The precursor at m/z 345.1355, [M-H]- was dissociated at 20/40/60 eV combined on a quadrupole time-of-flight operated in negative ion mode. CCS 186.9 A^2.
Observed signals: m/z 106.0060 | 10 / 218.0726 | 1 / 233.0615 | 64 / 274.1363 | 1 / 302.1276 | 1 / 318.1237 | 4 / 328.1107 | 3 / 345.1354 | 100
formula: C20H18N4O2
neutral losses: H3N (ammonia) to 328.1107, CHN (hydrogen cyanide) to 318.1237
smiles: c1ccc(-c2nc(C#N)c(N3CCC(C(N)=O)CC3)o2)c2ccccc12
name: 1-[4-cyano-2-(naphthalen-1-yl)-1,3-oxazol-5-yl]piperidine-4-carboxamide
